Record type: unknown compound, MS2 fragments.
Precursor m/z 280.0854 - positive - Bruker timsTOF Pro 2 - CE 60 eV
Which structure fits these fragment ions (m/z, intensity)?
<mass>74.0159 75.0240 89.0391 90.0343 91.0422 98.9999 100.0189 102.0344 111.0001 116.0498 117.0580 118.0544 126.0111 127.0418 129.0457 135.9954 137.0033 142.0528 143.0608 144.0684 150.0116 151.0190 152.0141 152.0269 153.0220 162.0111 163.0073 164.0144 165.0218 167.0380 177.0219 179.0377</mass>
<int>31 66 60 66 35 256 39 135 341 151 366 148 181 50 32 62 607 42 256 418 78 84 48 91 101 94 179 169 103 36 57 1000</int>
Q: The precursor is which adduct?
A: [M+H]+
Q: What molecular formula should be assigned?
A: C13H14ClN3O2
Q: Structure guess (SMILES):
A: OC1(C(=O)NCc2nc3cc(Cl)ccc3n2C)CC1
